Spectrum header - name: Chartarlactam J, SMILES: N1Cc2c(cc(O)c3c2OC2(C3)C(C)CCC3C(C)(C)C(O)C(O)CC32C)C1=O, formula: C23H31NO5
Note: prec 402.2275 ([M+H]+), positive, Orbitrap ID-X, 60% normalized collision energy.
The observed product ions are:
mz,intensity,formula
230.0822,4,C13H12NO3+
216.0663,3,C12H10NO3+
179.0580,8,C9H9NO3+
178.0500,100,C9H8NO3+
151.0627,4,C8H9NO2+
150.0549,14,C8H8NO2+
133.1010,3,C10H13+
122.0234,6,C6H4NO2+
121.1009,4,C9H13+
119.0853,4,C9H11+
109.1010,3,C8H13+
107.0852,5,C8H11+
96.0441,3,
95.0852,5,C7H11+
87.0437,7,C4H7O2+
81.0695,4,C6H9+
69.0696,3,C5H9+
67.0539,3,C5H7+
45.0333,3,C2H5O+
43.0177,4,C2H3O+
